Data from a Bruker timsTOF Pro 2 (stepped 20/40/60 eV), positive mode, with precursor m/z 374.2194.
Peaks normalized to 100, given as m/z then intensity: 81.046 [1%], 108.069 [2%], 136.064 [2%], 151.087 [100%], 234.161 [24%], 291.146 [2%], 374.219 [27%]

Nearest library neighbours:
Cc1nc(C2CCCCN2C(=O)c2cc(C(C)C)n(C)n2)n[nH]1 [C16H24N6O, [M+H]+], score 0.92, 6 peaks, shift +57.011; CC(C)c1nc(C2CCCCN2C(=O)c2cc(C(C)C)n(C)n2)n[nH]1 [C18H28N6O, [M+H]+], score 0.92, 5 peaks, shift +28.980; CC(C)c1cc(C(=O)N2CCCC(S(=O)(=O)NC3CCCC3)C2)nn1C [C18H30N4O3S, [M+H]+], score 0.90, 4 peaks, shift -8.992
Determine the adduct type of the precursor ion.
[M+H]+
Formula:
C19H27N5O3
What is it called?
1-[1-methyl-3-(propan-2-yl)-1H-pyrazole-5-carbonyl]-2-{5-[(2R)-oxolan-2-yl]-1,3,4-oxadiazol-2-yl}piperidine
Give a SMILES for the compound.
CC(C)c1cc(C(=O)N2CCCCC2c2nnc(C3CCCO3)o2)n(C)n1
